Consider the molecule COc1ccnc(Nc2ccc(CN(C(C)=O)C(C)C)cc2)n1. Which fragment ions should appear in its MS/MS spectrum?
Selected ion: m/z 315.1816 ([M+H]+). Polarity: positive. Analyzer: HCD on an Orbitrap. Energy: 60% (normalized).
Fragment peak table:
strong (>30%): 109.0397 145.0762 214.0978
medium (5-30%): 72.0808 106.0652 158.0602 182.0716 199.0743
weak (<5%): 81.0448 82.0287 115.0543 127.0505 198.0665
